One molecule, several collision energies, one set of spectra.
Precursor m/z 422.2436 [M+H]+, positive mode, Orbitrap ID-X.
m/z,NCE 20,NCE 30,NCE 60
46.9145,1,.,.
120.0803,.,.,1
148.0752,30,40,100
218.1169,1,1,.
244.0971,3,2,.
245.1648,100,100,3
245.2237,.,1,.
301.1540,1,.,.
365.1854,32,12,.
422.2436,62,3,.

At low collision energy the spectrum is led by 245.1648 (C15H21N2O+); at high energy, 148.0752 (C9H10NO+) takes over.
FRAGMENTS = 365.1854 C22H25N2O3+, 245.1648 C15H21N2O+, 148.0752 C9H10NO+
FORMULA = C25H31N3O3
SMILES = CN(C)c1ccc(C(=O)N2CCCC(COc3ccc(C(=O)NC4CC4)cc3)C2)cc1
NAME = N-CYCLOPROPYL-4-({1-[4-(DIMETHYLAMINO)BENZOYL]PIPERIDIN-3-YL}METHOXY)BENZAMIDE
